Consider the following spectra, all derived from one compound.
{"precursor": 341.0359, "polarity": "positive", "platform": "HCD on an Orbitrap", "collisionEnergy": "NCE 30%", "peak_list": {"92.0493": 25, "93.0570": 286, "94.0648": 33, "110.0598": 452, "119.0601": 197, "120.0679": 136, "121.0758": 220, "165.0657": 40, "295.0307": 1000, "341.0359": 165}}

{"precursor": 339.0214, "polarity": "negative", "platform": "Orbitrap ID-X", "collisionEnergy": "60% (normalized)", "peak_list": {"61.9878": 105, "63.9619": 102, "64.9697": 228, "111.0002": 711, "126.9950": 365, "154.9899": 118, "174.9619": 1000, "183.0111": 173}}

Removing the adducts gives 340.0286 from 341.0359 as [M+H]+, 340.0287 from 339.0214 as [M-H]-.
FORMULA	C14H13ClN2O4S
FRAGMENTS	from the [M-H]- precursor, 174.9619 C6H4ClO2S-, 111.0002 C6H4Cl-, 64.9697 HO2S-, 63.9619 O2S-
SMILES	O=C(O)CN(Cc1ccccn1)S(=O)(=O)c1cccc(Cl)c1
